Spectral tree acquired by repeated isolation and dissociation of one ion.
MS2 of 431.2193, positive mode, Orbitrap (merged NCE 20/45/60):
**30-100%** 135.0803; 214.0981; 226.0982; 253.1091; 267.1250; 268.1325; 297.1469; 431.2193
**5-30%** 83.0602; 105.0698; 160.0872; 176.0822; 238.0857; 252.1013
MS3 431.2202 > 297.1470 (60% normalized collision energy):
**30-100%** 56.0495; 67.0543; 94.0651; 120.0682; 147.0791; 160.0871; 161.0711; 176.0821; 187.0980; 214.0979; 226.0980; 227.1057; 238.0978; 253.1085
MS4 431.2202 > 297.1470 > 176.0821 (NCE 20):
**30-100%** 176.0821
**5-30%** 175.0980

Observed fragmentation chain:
C24H27N6O2+ -(C9H10O)-> C15H17N6O+ -(C6H7N3)-> C9H10N3O+
adduct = [M+H]+
formula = C24H26N6O2
smiles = c1cc(-c2cc(C)c(NC(C)c3ccc(OC)cc3)nn2)nc(OC)c1-n1cnc(C)c1
name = A beta 42-IN-2
